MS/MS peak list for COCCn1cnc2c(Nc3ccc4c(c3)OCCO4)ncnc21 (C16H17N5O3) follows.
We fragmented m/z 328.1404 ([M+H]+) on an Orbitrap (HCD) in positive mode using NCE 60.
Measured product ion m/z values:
Mz = np.array([270.0991, 214.0724, 59.0489, 186.0774, 242.0675, 328.1410, 228.0881, 244.1194, 272.1144, 226.0725, 200.0932, 151.0624, 198.0773, 240.0883, 212.0933, 296.1148])
rel = np.array([1000, 595, 360, 313, 244, 102, 92, 92, 72, 63, 60, 58, 47, 40, 32, 32])
